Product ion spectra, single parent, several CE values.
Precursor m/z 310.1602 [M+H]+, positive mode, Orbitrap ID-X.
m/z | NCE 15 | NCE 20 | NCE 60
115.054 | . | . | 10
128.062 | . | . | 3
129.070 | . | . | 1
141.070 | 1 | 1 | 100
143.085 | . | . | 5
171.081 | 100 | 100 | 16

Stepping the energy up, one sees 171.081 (C12H11O+) lose its lead to 141.070 (C11H9+).
Q: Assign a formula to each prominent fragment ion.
171.081 C12H11O+; 141.070 C11H9+
Formula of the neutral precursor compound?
C20H20FNO
Structure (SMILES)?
COc1ccc2ccccc2c1CNCCc1ccccc1F
